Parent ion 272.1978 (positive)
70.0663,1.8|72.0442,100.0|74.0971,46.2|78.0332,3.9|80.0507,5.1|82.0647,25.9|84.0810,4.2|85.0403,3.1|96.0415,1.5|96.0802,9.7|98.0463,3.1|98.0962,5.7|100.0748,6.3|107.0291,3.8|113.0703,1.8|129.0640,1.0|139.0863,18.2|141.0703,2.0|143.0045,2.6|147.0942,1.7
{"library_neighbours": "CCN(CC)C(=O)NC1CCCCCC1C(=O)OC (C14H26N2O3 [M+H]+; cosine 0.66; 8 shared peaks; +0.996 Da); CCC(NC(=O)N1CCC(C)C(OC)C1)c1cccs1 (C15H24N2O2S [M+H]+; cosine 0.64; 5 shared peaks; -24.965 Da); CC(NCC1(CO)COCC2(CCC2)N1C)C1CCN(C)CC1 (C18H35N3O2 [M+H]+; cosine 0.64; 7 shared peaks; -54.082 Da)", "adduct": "[M+H]+", "candidate_formulas": "C13H25N3O3 (+3.4 ppm), C11H22FN7 (-5.7 ppm), C8H23F2N7O (-9.9 ppm); 4 CHNOPSFCl formulas within 10 ppm", "formula": "C13H25N3O3", "smiles": "CCN(CC)C(=O)NC1CCN(C(=O)COC)CC1", "name": "3,3-diethyl-1-[1-(2-methoxyacetyl)piperidin-4-yl]urea", "instrument": "Bruker timsTOF Pro 2", "collision_energy": "60 eV", "ccs": "161.1"}
